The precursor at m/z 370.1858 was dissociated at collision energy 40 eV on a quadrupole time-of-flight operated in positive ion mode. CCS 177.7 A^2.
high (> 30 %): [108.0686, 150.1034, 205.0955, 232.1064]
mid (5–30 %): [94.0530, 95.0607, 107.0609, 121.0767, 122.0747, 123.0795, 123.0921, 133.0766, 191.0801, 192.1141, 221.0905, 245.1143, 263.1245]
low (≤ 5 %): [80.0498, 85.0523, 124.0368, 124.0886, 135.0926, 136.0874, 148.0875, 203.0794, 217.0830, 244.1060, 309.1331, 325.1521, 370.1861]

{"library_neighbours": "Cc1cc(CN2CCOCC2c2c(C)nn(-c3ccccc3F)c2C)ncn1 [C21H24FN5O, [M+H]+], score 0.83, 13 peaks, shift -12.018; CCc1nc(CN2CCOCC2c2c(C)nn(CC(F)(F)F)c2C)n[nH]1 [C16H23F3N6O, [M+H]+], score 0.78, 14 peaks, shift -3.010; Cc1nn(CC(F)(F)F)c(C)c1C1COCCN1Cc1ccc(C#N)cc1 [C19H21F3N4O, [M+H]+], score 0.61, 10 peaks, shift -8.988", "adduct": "[M+H]+", "candidate_formulas": "C17H22F3N5O (+2.4 ppm), C11H24F5N5O3 (-3.8 ppm), C18H31Cl2F2N (-4.4 ppm), C10H25FN9O3P (-4.5 ppm); 49 CHNOPSFCl formulas within 10 ppm", "formula": "C17H22F3N5O", "smiles": "Cc1ccnc(CN2CCOCC2c2c(C)nn(CC(F)(F)F)c2C)n1"}
